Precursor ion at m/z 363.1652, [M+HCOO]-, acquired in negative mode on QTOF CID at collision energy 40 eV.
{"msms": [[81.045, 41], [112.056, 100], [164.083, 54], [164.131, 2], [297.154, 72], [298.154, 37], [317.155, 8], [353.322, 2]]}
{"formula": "C14H21F3N4O", "fragments": "297.154 C14H19F2N4O-, 164.083 C8H10N3O-, 112.056 C6H7FN-, 81.045 C4H5N2-", "smiles": "Cc1nccn1CCCNC(=O)N1CCC(C(F)(F)F)CC1"}
